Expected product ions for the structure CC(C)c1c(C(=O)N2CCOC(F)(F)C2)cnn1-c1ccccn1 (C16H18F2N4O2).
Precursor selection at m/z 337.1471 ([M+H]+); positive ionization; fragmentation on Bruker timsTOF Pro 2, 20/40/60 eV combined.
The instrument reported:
# S 30-100%
214.0983; 317.1416
# M 5-30%
337.1475; 186.1032; 78.0343
# W 0-5%
170.0731; 171.0798; 199.0742; 143.0737; 145.0409; 172.0526; 198.0667; 196.0877; 159.0933; 102.0356; 169.0763; 145.0769
Collision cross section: 175.4
